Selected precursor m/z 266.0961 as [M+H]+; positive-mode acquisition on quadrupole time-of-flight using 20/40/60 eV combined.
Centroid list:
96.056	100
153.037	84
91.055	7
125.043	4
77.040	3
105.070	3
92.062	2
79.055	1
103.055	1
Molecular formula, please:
C12H15N3O2S
Write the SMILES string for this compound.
Cc1ccc(S(=O)(=O)Cc2cnn(C)n2)cc1C
Molecule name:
4-[(3,4-dimethylbenzenesulfonyl)methyl]-2-methyl-2H-1,2,3-triazole
